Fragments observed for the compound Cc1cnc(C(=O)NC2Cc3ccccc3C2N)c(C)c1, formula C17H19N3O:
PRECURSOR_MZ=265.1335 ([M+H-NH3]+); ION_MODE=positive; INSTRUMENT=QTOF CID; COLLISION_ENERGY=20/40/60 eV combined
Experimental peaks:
Mz: [77.039,79.055,106.066,115.055,124.077,134.061,247.124,265.135]
rel: [21,16,100,8,6,34,18,47]
assignment: ["C6H5+","C6H7+","C7H8N+","C9H7+",null,"C8H8NO+","C17H15N2+","C17H17N2O+"]
